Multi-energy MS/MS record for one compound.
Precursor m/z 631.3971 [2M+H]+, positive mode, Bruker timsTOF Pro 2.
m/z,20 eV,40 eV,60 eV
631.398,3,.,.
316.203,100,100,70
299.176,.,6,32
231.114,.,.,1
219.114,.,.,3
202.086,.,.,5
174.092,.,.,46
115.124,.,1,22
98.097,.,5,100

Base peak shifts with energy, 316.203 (C18H26N3O2+) first, then 98.097 (C6H12N+) at the top of the ramp.
1. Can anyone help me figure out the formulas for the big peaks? 316.203 C18H26N3O2+, 299.176 C18H23N2O2+, 174.092 C11H12NO+, 115.124 C6H15N2+, 98.097 C6H12N+
2. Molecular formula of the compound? C18H25N3O2
3. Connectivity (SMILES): CC1CC(N)CCN1C(=O)Cc1ccc(N2CCCC2=O)cc1
